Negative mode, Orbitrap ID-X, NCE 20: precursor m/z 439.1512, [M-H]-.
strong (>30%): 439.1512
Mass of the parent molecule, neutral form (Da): 440.1597. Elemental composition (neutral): C24H20N6O3. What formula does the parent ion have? C24H19N6O3-.
